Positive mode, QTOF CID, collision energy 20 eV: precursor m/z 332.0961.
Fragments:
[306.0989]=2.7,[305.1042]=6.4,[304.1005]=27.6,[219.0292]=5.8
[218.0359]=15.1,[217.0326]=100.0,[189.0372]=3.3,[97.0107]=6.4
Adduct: [M+H-NH3]+
Neutral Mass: 348.1144
Precursor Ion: C17H18NO4S+
Fragments: 304.1005 C16H18NO3S+, 217.0326 C12H9O2S+, 189.0372 C11H9OS+, 97.0107 C5H5S+
Neutral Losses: CO (carbon monoxide) to 304.1005
Formula: C17H20N2O4S
Rdbe: 9
Groups: amide; methoxy; benzene ring; thiophene
Smiles: COCC(C)(NC(=O)c1cccc(OCc2cccs2)c1)C(N)=O
Name: 3-methoxy-2-methyl-2-({3-[(thiophen-2-yl)methoxy]phenyl}formamido)propanamide
